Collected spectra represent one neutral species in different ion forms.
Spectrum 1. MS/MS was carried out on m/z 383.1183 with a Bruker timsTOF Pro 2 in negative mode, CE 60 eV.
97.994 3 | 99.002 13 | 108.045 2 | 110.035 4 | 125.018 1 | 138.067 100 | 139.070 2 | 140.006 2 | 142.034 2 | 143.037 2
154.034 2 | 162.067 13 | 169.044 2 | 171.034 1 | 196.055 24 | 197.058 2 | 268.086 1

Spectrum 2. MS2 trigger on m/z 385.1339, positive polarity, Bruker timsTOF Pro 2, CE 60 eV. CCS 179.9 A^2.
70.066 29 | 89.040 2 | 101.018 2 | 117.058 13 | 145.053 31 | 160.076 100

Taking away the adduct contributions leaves 384.1256 from 383.1183 as [M-H]-, 384.1266 from 385.1339 as [M+H]+.
{"formula": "C19H20N4O3S", "fragments": "from the [M+H]+ precursor, 160.076 C10H10NO+, 117.058 C8H7N+, 70.066 C4H8N+", "smiles": "COc1ccc2[nH]cc(CC(=O)N3CCCC3C(=O)Nc3nccs3)c2c1", "name": "1-[2-(5-methoxy-1H-indol-3-yl)acetyl]-N-(1,3-thiazol-2-yl)pyrrolidine-2-carboxamide"}
